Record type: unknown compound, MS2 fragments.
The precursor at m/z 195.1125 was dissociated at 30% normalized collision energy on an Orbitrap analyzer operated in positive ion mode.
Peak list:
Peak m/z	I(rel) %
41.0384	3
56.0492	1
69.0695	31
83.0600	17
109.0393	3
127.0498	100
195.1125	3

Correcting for [M+H]+, the parent compound comes out at 195.1125 - 1.0073 = 194.1052 Da.
How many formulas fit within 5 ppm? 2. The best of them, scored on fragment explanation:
C10H14N2O2 -1.6 ppm, 100%
C5H15ClN6 +2.8 ppm, 24%
Fragment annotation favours C10H14N2O2, with a -1.6 ppm error and RDBE of 5.
Peak-by-peak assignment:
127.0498 C5H7N2O2+, loss of C5H8
83.0600 C4H7N2+, loss of C6H8O2
69.0695 C5H9+, loss of C5H6N2O2
41.0384 C3H5+, loss of C7H10N2O2
Bond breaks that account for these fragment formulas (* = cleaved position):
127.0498 *n1ncc(C(=O)O)c1C
83.0600 *c1cnn(*)c1C
69.0695 *C1CCCC1
Result: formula C10H14N2O2, SMILES Cc1c(C(=O)O)cnn1C1CCCC1
Isomers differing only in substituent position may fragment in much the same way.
